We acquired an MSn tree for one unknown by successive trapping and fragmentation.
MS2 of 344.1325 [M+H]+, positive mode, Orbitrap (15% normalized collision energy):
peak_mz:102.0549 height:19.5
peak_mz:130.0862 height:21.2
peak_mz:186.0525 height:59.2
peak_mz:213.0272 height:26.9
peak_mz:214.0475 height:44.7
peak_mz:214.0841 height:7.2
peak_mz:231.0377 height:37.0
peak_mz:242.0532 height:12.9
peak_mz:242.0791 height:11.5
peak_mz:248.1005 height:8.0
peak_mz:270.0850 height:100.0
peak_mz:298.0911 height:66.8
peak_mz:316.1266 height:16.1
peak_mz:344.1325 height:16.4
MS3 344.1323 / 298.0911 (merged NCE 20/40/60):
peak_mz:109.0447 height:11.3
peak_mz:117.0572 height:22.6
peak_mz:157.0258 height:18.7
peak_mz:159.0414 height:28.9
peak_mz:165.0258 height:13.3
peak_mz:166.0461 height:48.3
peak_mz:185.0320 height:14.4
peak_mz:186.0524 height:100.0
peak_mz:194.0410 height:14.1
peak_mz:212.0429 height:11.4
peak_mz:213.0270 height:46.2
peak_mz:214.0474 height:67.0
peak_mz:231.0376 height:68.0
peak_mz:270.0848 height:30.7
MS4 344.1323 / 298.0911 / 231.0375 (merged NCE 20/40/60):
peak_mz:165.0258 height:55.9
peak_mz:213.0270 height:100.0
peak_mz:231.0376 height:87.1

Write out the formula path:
C14H17F3N5O2+, minus C2H6O gives C12H11F3N5O+
Question: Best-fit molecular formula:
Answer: C14H16F3N5O2
Question: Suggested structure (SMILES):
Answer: CCOCCCNC(=O)c1nnn(-c2ccc(C(F)(F)F)cc2)n1
